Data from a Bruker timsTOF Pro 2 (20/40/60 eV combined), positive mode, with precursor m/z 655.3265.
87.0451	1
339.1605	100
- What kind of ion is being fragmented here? [2M+Na]+
- Neutral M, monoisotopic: 316.1699
- What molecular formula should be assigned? C17H21FN4O
